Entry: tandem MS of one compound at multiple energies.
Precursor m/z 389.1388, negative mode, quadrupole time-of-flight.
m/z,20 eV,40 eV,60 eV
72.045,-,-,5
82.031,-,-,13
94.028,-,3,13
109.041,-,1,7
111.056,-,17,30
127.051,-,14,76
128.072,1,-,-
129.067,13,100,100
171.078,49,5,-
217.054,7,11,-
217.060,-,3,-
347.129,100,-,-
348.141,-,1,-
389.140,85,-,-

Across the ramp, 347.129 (C17H20ClN4O2-) is the base peak at the low end and 129.067 (C5H9N2O2-) at the high end.
Ion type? [M-H]-. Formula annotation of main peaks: 347.129 C17H20ClN4O2-, 217.054 C12H10ClN2-, 171.078 C7H11N2O3-, 129.067 C5H9N2O2-, 127.051 C5H7N2O2-, 111.056 C5H7N2O-, 94.028 C5H4NO-, 82.031 C4H4NO-. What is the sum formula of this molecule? C19H23ClN4O3. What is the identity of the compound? (2S,4R)-1-acetyl-N-{1-[1-(4-chlorophenyl)-5-methyl-1H-pyrazol-4-yl]ethyl}-4-hydroxypyrrolidine-2-carboxamide. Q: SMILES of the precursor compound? CC(=O)N1CC(O)CC1C(=O)NC(C)c1cnn(-c2ccc(Cl)cc2)c1C.
